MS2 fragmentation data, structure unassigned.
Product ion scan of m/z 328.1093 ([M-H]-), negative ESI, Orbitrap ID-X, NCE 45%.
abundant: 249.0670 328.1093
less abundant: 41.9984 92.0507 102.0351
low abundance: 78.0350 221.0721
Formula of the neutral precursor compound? C20H15N3O2. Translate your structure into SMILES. O=C(Nc1ccc(N2Cc3ccccc3C2=O)cc1)c1cccnc1.
